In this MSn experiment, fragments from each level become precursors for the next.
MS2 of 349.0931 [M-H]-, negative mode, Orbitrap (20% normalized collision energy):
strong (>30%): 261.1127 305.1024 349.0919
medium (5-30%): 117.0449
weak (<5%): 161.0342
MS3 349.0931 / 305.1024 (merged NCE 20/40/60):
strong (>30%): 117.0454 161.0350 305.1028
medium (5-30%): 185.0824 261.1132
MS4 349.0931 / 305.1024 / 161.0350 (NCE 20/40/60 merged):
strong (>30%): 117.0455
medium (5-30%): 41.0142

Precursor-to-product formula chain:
C18H13N4O4-, minus CO2 gives C17H13N4O2-
{"formula": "C18H14N4O4", "smiles": "O=C(O)c1ccc(Nc2nccc(Nc3cccc(C(=O)O)c3)n2)cc1"}
